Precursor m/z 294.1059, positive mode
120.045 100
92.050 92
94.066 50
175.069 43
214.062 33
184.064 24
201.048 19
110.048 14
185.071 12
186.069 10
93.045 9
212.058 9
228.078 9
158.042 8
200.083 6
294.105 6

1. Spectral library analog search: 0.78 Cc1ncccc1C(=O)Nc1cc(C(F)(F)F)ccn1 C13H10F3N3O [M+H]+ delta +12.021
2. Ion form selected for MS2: [M+H]+
3. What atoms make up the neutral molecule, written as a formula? C14H13F2N3O2
4. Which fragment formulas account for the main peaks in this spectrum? 214.062 C11H8N3O2+, 201.048 C8H7F2N2O2+, 175.069 C7H9F2N2O+
5. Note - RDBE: 9
6. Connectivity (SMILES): Cc1ncccc1C(=O)Nc1cccc(OCC(F)F)n1
7. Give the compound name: N-[6-(2,2-difluoroethoxy)pyridin-2-yl]-2-methylpyridine-3-carboxamide
8. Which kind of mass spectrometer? Bruker timsTOF Pro 2
9. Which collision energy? 40 eV
10. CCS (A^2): 156.5
